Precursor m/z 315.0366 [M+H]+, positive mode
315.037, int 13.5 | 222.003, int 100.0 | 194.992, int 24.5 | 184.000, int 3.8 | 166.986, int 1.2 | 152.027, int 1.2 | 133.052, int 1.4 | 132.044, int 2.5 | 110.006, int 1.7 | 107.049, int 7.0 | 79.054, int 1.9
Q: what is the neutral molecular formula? C14H10N4OS2. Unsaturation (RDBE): 12. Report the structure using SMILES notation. c1ccc(OCc2nn3c(-c4cccs4)nnc3s2)cc1. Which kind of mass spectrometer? Orbitrap ID-X. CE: NCE 30%.
